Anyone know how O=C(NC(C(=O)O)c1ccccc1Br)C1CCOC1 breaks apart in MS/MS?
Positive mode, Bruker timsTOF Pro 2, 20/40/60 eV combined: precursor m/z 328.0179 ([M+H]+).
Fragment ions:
Mass         int
134.037      89
134.055      18
156.965      16
168.965      13
183.976      100
212.954      15
229.985      59
282.017      14
